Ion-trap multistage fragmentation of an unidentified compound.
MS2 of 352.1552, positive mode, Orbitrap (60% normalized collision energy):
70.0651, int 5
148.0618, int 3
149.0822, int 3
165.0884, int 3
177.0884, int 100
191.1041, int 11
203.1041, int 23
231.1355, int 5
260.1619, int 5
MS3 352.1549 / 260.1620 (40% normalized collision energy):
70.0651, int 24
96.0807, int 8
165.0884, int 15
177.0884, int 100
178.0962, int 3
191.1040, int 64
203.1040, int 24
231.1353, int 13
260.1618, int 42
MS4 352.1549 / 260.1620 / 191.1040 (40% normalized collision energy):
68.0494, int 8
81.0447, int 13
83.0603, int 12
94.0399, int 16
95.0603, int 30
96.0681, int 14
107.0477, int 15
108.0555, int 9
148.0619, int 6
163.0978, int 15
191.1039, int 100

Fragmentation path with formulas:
C14H22N7O2S+, minus C2H4O2S gives C12H18N7+, minus C4H7N gives C8H11N6+
ADDUCT	[M+H]+
FORMULA	C14H21N7O2S
SMILES	Cn1c(-c2ccn[nH]2)nnc1N1CCC(N2CCCS2(=O)=O)CC1
